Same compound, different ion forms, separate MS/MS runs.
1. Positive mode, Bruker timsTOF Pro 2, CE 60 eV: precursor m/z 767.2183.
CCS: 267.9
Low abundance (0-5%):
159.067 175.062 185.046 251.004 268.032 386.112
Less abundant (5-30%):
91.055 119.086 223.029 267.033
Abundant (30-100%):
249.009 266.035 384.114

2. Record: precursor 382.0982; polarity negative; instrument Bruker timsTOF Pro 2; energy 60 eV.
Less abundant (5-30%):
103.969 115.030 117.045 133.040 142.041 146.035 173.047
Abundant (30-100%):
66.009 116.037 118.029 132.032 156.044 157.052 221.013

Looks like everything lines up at 383.1055 from 767.2183 as [2M+H]+, 383.1055 from 382.0982 as [M-H]- neutral.
Neutral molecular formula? C18H17N5O3S. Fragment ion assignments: from the [M-H]- precursor, 221.013 C8H5N4O2S-, 157.052 C8H5N4-, 66.009 C2N3-. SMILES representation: CC(CNC(=O)c1nc2n(n1)-c1ccccc1S(=O)(=O)N2)c1ccccc1.
